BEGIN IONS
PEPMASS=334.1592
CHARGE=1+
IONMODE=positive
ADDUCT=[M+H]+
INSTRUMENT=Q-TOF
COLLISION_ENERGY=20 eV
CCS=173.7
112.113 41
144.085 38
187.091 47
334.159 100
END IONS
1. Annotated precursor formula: C17H24N3O2S+
2. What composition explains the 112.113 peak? C7H14N+
3. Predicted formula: C17H23N3O2S
4. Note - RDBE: 8
5. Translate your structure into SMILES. COc1ccc(Cc2nnc(SCC3CCCN(C)C3)o2)cc1
